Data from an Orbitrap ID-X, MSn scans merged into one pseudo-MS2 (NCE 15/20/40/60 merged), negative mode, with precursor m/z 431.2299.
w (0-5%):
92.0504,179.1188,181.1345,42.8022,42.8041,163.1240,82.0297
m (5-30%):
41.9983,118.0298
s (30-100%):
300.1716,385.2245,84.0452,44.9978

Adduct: [M+HCOO]-
Formula: C21H30N4O3
Precursor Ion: C22H31N4O5-
Diagnostic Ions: 41.9983 = cyanate
Smiles: CN(CC1CCN(C(=O)Nc2ccccc2)CC1)C(=O)CCN1CCCC1=O
